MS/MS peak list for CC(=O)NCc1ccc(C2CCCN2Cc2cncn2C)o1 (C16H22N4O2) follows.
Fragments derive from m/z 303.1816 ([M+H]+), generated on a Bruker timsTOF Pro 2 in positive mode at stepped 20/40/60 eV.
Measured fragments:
weak (up to 5%) at m/z 83.0609 [C4H7N2+]	175.0871 [C10H11N2O+]	207.1129 [C11H15N2O2+].
medium (5 to 30%) at m/z 133.0654 [C9H9O+]	234.1241	244.1449 [C14H18N3O+].
strong (over 30%) at m/z 95.0607 [C5H7N2+]	303.1823 [C16H23N4O2+].
Ion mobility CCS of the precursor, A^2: 164.7
